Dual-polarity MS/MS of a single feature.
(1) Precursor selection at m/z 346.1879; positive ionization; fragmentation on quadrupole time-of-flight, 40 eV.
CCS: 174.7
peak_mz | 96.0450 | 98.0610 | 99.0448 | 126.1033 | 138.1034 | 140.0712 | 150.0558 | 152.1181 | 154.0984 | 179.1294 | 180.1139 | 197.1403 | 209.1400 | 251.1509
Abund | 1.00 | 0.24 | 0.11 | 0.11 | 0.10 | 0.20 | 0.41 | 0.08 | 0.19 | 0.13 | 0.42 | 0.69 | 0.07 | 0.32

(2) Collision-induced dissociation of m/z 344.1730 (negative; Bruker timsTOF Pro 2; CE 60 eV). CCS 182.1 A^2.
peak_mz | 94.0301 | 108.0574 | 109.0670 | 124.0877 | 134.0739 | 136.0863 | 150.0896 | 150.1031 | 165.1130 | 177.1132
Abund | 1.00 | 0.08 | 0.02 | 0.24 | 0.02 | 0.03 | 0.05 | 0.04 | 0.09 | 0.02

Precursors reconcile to 345.1806 from 346.1879 as [M+H]+, 345.1803 from 344.1730 as [M-H]-.
1. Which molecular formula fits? C17H23N5O3
2. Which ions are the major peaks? from the [M+H]+ precursor, 251.1509 C12H19N4O2+; 197.1403 C9H17N4O+; 180.1139 C9H14N3O+; 150.0558 C8H8NO2+; 96.0450 C5H6NO+
3. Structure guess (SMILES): CC(C)c1n[nH]c(C2CN(C(=O)CCn3ccccc3=O)CCO2)n1
